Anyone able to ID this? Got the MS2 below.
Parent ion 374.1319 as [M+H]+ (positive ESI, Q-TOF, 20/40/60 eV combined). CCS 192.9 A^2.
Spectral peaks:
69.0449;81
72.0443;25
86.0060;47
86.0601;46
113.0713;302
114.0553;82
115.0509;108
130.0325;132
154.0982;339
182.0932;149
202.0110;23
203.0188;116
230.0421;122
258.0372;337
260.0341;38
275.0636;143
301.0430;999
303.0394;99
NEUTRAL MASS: 373.1242
PRECURSOR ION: C14H24N5O3S2+
FRAGMENTS: 301.0430 C10H13N4O3S2+; 275.0636 C9H15N4O2S2+; 258.0372 C9H12N3O2S2+; 230.0421 C8H12N3OS2+; 115.0509 C4H7N2O2+; 114.0553 C5H8NO2+; 113.0713 C5H9N2O+; 69.0449 C3H5N2+
FORMULA: C14H23N5O3S2
RDBE: 6
GROUPS: amide, aniline nitrogen, urea, thioether, morpholine
SMILES: CC(Sc1nnc(N2CCOCC2)s1)C(=O)NC(=O)NC(C)(C)C
NAME: 3-tert-butyl-1-(2-{[5-(morpholin-4-yl)-1,3,4-thiadiazol-2-yl]sulfanyl}propanoyl)urea
